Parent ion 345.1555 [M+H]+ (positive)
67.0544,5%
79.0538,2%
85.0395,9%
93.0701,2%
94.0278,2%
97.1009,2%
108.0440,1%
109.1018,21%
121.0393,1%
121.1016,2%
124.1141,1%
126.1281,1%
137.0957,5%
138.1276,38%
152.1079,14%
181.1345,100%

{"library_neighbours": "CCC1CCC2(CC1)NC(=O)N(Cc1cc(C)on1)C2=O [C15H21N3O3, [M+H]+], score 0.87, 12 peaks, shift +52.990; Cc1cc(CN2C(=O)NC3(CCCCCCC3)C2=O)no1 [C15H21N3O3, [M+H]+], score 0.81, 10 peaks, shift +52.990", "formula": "C17H20N4O4", "rdbe": "10", "smiles": "O=C1NC2(CCCCCCC2)C(=O)N1Cc1nc(-c2ccoc2)no1", "name": "3-{[3-(furan-3-yl)-1,2,4-oxadiazol-5-yl]methyl}-1,3-diazaspiro[4.7]dodecane-2,4-dione", "instrument": "Bruker timsTOF Pro 2", "collision_energy": "40 eV", "ccs": "182.5"}
